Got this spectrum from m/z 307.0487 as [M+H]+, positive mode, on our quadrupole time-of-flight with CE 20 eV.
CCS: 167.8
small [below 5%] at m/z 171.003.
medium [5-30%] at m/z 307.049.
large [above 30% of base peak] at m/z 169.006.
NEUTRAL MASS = 306.0407
CANDIDATE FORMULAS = C14H11ClN2O4 (+2.3 ppm), C20H6N2O2 (-4.9 ppm), C12H15FO4S2 (+6.0 ppm); 81 CHNOPSFCl formulas within 10 ppm
FORMULA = C14H11ClN2O4
PRECURSOR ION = C14H12ClN2O4+
FRAGMENTS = 169.006 C8H6ClO2+
SMILES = COc1cccc(Cl)c1C(=O)Nc1ccc([N+](=O)[O-])cc1
NAME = 2-chloro-6-methoxy-N-(4-nitrophenyl)benzamide
